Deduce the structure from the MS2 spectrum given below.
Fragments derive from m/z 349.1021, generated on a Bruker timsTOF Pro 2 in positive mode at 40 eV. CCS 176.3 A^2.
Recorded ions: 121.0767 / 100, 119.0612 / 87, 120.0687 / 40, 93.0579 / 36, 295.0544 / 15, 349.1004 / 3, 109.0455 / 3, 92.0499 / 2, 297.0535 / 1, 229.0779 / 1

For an [M+H]+ ion, the uncharged species has mass 349.1021 - 1.0073 = 348.0948 Da.
110 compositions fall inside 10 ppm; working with C17H17FN2O3S (+1.2 ppm; RDBE 10).
Annotated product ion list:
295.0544 C13H12FN2O3S+, loss of C4H6
120.0687 C7H8N2+, loss of C10H10FO3S
93.0579 C6H7N+, loss of C11H11FNO3S
Explained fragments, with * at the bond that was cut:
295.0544 *Oc1ccc(F)cc1S(=O)(=O)N1CCc2cnccc21
120.0687 *N1CCc2cnccc21
93.0579 *Cc1cnccc1*
Best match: O=S(=O)(c1cc(F)ccc1OCC1CC1)N1CCc2cnccc21 [C17H17FN2O3S]
